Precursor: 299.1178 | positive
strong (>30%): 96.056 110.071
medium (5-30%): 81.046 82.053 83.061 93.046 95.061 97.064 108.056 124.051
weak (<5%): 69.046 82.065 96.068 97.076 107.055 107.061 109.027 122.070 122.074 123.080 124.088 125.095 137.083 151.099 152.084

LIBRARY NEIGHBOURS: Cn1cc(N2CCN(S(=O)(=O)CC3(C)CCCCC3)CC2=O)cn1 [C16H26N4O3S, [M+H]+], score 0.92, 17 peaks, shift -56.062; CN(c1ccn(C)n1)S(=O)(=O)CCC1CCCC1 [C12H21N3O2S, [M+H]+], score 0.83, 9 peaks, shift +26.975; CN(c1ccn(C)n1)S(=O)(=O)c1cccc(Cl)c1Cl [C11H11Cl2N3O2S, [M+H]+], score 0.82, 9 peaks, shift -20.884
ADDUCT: [M+H]+
CANDIDATE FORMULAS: C12H18N4O3S (+1.9 ppm), C8H17F2N6O2P (-4.5 ppm), C10H15FN8S (-6.4 ppm); 37 CHNOPSFCl formulas within 10 ppm
FORMULA: C12H18N4O3S
SMILES: Cn1cc(N2CCN(S(=O)(=O)C3(C)CC3)CC2=O)cn1
NAME: 1-(1-methyl-1H-pyrazol-4-yl)-4-[(1-methylcyclopropyl)sulfonyl]piperazin-2-one
INSTRUMENT: Bruker timsTOF Pro 2
COLLISION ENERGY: 60 eV
CCS: 171.2
